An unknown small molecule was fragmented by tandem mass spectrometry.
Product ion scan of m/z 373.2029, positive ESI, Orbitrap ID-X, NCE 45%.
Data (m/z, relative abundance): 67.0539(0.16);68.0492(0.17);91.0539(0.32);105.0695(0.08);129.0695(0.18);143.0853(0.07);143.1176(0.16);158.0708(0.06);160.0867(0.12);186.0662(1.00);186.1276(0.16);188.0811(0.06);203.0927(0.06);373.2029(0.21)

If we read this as [M+H]+, the neutral should be 373.2029 - 1.0073 = 372.1956 Da.
32 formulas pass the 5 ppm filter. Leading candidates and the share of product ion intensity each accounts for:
C15H26ClFN8 +0.9 ppm, 92%
C20H25FN4O2 -1.4 ppm, 100%
C23H24N4O +1.6 ppm, 100%
Tied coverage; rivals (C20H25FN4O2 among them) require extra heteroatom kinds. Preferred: C23H24N4O, +1.6 ppm, RDBE 14.
Breaking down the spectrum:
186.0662 C10H8N3O+, loss of C13H17N
129.0695 C10H9+, loss of C13H16N4O
91.0539 C7H7+, loss of C16H18N4O; benzyl/tropylium
68.0492 C4H6N+, loss of C19H19N3O
67.0539 C5H7+, loss of C18H18N4O
Structural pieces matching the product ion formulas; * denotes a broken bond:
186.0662 *C(=O)c1ccc(-c2n[nH]c(C)n2)cc1
91.0539 *C(*)c1ccccc1
ID: O=C(c1ccc(-c2n[nH]c(C)n2)cc1)N1C2CCC1CC(c1ccccc1)C2  FORMULA: C23H24N4O
